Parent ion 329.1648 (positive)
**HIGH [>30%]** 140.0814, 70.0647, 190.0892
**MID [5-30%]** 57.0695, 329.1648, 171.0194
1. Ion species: [M+H]+
2. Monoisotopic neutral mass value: 328.1569
3. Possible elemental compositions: C11H25FN4O4S (-1.6 ppm), C14H24N4O3S (+1.9 ppm), C17H20F4N2 (+3.8 ppm), C11H23ClF2N6O (-4.5 ppm); 21 CHNOPSFCl formulas within 5 ppm
4. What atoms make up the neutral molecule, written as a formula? C14H24N4O3S
5. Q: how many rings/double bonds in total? 5
6. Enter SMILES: CCCCS(=O)(=O)N1CCC(Oc2ccc(N(C)C)nn2)C1
7. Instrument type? Orbitrap ID-X
8. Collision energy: NCE 30
